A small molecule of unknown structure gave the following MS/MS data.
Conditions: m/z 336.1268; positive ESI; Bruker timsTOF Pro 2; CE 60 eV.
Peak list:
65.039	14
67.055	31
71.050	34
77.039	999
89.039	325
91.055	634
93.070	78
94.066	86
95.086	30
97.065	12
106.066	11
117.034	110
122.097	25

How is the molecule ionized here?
[M+H]+
What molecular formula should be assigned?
C17H21NO4S
Name:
N-{3-methoxyspiro[3.3]heptan-1-yl}-N-methyl-1-benzofuran-7-sulfonamide
Give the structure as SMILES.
COC1CC(N(C)S(=O)(=O)c2cccc3ccoc23)C12CCC2
